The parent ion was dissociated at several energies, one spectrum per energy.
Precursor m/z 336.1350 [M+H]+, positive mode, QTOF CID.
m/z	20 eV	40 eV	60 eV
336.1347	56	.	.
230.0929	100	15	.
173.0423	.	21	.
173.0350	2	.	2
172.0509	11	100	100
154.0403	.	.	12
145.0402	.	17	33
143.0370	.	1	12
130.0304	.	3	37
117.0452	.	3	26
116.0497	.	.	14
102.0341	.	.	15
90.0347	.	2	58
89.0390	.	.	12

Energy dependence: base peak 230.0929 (C12H12N3O2+) at low CE -> 172.0509 (C9H6N3O+) at high CE.
FRAGMENTS: 230.0929 C12H12N3O2+, 172.0509 C9H6N3O+, 154.0403 C9H4N3+, 145.0402 C8H5N2O+, 143.0370 C9H5NO+, 130.0304 C8H4NO+, 117.0452 C7H5N2+, 116.0497 C8H6N+
FORMULA: C19H17N3O3
NAME: 4-(3-methyl-2,3,4,5-tetrahydro-1,4-benzoxazepine-4-carbonyl)-1,2-dihydrophthalazin-1-one
SMILES: CC1COc2ccccc2CN1C(=O)c1n[nH]c(=O)c2ccccc12
